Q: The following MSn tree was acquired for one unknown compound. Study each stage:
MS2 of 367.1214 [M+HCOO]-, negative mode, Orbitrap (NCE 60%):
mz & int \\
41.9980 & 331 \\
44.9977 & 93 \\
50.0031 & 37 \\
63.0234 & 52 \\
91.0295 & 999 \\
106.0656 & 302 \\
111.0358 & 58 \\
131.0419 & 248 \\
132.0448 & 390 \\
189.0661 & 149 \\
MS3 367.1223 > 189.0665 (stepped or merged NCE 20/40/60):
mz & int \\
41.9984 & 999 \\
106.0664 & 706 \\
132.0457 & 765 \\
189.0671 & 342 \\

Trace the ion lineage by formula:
C16H17F2N4O4- -(C6H8F2N2O2)-> C10H9N2O2-
- Elemental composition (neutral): C15H16F2N4O2
- Canonical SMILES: CNC(=O)c1ccc(C)c(NC(=O)c2cn(C)nc2C(F)F)c1
